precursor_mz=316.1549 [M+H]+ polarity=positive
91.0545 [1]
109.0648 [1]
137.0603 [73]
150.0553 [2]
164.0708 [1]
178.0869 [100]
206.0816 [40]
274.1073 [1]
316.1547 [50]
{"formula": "C18H21NO4", "precursor_ion": "C18H22NO4+", "smiles": "COc1ccc2c(c1)N(C(=O)c1occc1C(C)C)CC(C)O2", "instrument": "Bruker timsTOF Pro 2", "collision_energy": "20 eV", "ccs": "175.3"}
